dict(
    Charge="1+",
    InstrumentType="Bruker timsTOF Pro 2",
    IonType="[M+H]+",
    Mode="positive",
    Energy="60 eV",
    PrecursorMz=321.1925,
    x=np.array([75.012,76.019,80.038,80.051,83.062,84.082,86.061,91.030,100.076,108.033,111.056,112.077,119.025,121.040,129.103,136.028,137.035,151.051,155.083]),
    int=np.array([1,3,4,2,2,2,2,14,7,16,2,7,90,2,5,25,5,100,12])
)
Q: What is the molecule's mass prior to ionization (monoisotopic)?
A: 320.1848
Q: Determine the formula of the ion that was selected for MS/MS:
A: C16H25N4O3+
Q: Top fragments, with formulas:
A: 151.051 C7H7N2O2+; 136.028 C6H4N2O2+; 119.025 C6H3N2O+
Q: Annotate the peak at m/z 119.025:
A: C6H3N2O+
Q: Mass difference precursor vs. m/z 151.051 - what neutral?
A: C9H18N2O
Q: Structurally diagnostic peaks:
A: 100.076 = methylene-morpholinium
Q: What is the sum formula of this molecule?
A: C16H24N4O3
Q: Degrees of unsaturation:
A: 7
Q: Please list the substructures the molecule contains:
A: methoxy; tertiary amine; urea; pyridine; morpholine; pyrrolidine
Q: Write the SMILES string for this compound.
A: COc1cc(NC(=O)N2CC(N3CCOCC3)CC2C)ccn1
